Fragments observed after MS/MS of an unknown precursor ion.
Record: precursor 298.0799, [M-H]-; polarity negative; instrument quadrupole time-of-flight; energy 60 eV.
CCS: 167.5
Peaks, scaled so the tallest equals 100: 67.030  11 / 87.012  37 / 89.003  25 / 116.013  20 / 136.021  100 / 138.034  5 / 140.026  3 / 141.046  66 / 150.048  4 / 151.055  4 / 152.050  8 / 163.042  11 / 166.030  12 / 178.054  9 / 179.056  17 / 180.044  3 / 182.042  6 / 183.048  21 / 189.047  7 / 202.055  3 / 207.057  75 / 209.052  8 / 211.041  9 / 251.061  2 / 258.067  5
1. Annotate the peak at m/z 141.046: C9H5N2-
2. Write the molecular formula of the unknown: C16H11F2N3O
3. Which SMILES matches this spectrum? O=C(Nc1ccc(F)cc1F)c1cccc(-n2cccn2)c1
